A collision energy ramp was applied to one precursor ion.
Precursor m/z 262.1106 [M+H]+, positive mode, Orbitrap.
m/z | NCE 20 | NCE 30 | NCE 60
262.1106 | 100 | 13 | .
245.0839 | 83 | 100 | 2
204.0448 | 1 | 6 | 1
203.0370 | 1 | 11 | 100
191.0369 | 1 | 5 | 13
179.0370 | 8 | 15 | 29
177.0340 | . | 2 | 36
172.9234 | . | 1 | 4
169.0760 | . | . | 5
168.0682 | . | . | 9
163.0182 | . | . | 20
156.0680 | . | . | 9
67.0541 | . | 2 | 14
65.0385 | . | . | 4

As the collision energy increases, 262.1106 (C14H17ClN3+) gives way to 203.0370 (C11H8ClN2+) as the dominant ion.
{"fragments": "245.0839 C14H14ClN2+, 203.0370 C11H8ClN2+, 191.0369 C10H8ClN2+, 179.0370 C9H8ClN2+, 163.0182 C9H6ClN+, 67.0541 C5H7+", "formula": "C14H16ClN3", "smiles": "NC(CNc1ccnc2cc(Cl)ccc12)C1CC1"}
